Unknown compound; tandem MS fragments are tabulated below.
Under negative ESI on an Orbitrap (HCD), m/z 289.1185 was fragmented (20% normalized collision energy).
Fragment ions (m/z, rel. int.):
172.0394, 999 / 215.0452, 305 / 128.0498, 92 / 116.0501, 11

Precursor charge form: [M-H]-
Neutral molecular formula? C15H18N2O4
Resolved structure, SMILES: CC(C)(C)OC(=O)NC(Cc1ccc(C#N)cc1)C(=O)O
